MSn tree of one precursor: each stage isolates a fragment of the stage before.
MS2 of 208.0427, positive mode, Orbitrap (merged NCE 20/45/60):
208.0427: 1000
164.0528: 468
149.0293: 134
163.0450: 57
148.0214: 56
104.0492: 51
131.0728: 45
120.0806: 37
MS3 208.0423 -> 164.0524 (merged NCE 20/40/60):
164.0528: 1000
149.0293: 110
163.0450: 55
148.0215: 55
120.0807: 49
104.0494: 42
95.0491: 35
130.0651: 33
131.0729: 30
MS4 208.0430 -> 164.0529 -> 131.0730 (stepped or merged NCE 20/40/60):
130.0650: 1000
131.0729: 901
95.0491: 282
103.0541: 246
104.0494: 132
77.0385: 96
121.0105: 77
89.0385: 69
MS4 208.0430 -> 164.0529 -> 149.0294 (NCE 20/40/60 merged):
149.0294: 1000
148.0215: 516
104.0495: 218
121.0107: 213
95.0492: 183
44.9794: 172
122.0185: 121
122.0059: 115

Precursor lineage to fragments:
C10H10NO2S+ -(CO2)-> C9H10NS+ -(HS)-> C9H9N+
C10H10NO2S+ -(CO2)-> C9H10NS+ -(CH3)-> C8H7NS+
adduct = [M+H]+
formula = C10H9NO2S
smiles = c1(C)cc(C)nc2sc(C(=O)O)cc12
name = 4,6-dimethylthieno[2,3-b]pyridine-2-carboxylic acid
